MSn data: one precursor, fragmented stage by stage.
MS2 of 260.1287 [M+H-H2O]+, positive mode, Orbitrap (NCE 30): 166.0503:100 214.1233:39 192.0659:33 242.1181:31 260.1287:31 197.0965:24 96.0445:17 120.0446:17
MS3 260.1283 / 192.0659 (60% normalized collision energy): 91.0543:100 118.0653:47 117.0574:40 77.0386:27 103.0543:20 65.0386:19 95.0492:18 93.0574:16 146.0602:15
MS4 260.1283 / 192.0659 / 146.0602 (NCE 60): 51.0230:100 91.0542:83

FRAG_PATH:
C15H18NO3+, minus C5H8 gives C10H10NO3+, minus CH2O2 gives C9H8NO+
Formula: C15H19NO4
Smiles: CC(=CC(=O)CC12C(=O)OC3(C)CCC1CC32)C(N)=O
Name: Pinthunamide
